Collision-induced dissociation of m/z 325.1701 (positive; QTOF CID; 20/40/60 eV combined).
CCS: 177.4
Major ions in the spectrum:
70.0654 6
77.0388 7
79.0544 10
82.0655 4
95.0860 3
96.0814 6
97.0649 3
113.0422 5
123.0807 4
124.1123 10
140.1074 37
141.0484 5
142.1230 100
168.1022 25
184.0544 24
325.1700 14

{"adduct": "[M+H]+", "neutral_mass": "324.1620", "formula": "C15H24N4O2S", "rdbe": "6", "groups": "urea; pyrrolidine", "smiles": "CC(C)c1nnc(CNC(=O)N2CCCC2C2CCCO2)s1"}
